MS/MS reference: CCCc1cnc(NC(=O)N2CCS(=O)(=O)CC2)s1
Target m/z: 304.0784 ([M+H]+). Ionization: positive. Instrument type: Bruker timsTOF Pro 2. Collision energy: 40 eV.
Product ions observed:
**small peaks** 112.0096
**mid-size peaks** 140.0043, 126.9967
**big peaks** 169.0437
Ion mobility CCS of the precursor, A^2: 172.8
